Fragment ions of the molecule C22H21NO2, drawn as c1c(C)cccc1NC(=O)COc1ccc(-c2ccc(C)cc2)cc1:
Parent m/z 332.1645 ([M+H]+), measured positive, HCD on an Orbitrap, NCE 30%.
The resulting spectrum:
105.070	34
106.077	74
108.080	273	C7H10N+
120.080	910	C8H10N+
132.081	85	C9H10N+
145.065	48
148.075	128	C9H10NO+
149.084	64	C9H11NO+
154.077	56	C12H10+
169.101	567	C13H13+
184.088	710	C13H12O+
197.096	999	C14H13O+
